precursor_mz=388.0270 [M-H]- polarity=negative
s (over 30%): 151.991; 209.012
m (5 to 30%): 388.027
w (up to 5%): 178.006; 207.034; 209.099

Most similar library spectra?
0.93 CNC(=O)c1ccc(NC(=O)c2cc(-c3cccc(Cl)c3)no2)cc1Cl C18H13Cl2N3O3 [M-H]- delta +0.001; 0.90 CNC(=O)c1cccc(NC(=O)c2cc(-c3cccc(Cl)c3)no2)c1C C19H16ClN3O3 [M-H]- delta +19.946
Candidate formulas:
C11H18Cl2F4NO3P (+1.4 ppm), C18H13Cl2N3O3 (+2.3 ppm), C15H9F5N3O2P (-2.5 ppm), C12H14Cl2N7O2P (+4.9 ppm), C22H7N5OS (-7.3 ppm); 195 CHNOPSFCl formulas within 10 ppm
What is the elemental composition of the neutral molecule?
C18H13Cl2N3O3
Inferred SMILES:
CNC(=O)c1ccc(Cl)c(NC(=O)c2cc(-c3cccc(Cl)c3)no2)c1
MS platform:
Bruker timsTOF Pro 2
CE:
20/40/60 eV combined
Collision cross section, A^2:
197.3
